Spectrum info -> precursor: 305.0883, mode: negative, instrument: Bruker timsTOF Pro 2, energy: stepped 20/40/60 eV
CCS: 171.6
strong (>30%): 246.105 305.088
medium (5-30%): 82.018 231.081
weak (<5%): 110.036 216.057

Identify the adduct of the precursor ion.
[M-H]-
Best-fit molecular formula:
C14H15FN4OS
Q: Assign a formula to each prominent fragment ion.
82.018 C3H2N2O-
How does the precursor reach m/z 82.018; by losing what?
C11H12FN2S
Structure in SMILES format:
CC1c2ccc(F)cc2CCN1CC(=O)Nc1nncs1
